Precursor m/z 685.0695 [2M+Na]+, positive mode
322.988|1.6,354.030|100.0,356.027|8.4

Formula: C12H12Cl2FN5O
Instrument: Bruker timsTOF Pro 2
Collision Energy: stepped 20/40/60 eV
Ccs: 231.9
